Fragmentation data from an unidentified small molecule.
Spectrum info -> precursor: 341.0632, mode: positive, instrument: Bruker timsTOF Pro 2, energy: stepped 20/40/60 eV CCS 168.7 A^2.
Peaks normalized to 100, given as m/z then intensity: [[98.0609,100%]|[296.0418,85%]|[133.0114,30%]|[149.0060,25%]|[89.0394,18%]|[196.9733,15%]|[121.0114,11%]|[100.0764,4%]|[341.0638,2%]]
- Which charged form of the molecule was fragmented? [M+H]+
- What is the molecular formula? C14H16N2O4S2
- What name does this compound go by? (2R,3S)-4-(1-benzothiophene-3-sulfonyl)-2-methylmorpholine-3-carboxamide
- Structure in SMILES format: CC1OCCN(S(=O)(=O)c2csc3ccccc23)C1C(N)=O
